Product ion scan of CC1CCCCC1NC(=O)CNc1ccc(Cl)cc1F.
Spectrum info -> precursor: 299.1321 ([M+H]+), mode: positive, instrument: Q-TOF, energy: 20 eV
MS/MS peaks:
large: 114.1282 158.0174 299.1327 | medium: 97.1016 203.0386
